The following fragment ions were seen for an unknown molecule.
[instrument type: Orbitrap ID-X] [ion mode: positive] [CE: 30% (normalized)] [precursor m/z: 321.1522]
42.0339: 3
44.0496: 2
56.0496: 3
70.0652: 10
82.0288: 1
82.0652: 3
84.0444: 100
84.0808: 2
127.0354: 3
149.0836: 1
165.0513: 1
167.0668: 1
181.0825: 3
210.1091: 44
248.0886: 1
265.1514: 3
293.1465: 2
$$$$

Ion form [M+H]+; neutral M computed as 321.1522 - 1.0073 = 320.1449.
Formula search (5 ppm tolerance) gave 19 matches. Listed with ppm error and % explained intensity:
C16H18F2N4O +0.2 ppm, 100%
C11H24N6OS2 -1.2 ppm, 98%
C10H20N6O6 +1.5 ppm, 98%
C13H19F3N4O2 -3.4 ppm, 97%
In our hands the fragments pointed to C16H18F2N4O: +0.2 ppm, RDBE 9.
Fragment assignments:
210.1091 C12H14F2N+, loss of C4H5N3O
84.0444 C4H6NO+, loss of C12H13F2N3
82.0652 C5H8N+, loss of C11H11F2N3O
70.0652 C4H8N+, loss of C12H11F2N3O
56.0496 C3H6N+, loss of C13H13F2N3O
42.0339 C2H4N+, loss of C14H15F2N3O
Portions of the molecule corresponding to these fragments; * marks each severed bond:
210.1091 *N1CCC(Cc2ccc(F)c(F)c2)CC1
82.0652 *C1CCN(*)CC1
Thus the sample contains 4-[(3,4-difluorophenyl)methyl]-1-(1-methyl-1H-1,2,3-triazole-4-carbonyl)piperidine (C16H18F2N4O), drawn as Cn1cc(C(=O)N2CCC(Cc3ccc(F)c(F)c3)CC2)nn1.
